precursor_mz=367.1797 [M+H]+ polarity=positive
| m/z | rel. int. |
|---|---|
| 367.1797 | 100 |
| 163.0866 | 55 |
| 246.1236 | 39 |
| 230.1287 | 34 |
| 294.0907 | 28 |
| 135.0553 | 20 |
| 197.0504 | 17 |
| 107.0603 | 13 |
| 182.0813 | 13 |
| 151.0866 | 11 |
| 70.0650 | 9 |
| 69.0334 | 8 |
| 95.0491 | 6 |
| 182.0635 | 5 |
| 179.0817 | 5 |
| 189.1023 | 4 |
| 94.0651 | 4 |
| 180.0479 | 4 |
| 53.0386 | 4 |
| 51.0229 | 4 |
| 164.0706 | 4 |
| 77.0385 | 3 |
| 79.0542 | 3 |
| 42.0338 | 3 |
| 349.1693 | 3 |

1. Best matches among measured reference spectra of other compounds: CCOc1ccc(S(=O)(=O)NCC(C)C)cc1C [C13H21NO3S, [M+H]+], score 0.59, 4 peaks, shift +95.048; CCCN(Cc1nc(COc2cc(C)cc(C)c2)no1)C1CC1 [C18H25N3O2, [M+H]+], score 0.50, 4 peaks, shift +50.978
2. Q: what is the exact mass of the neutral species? 366.1726
3. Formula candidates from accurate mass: C17H26N4O3S (-0.4 ppm), C17H23F5N2O (-1.7 ppm), C19H27ClN2O3 (+3.8 ppm); 30 CHNOPSFCl formulas within 5 ppm
4. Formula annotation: C17H26N4O3S
5. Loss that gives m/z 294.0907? C4H11N
6. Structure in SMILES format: CCn1c(C)c(-c2nc(C3CC3)no2)c(S(=O)(=O)NCC(C)C)c1C
7. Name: 4-(3-CYCLOPROPYL-1,2,4-OXADIAZOL-5-YL)-1-ETHYL-2,5-DIMETHYL-N-(2-METHYLPROPYL)-1H-PYRROLE-3-SULFONAMIDE
8. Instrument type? Orbitrap ID-X, MSn scans merged into one pseudo-MS2
9. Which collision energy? NCE 20/40/45/60 merged
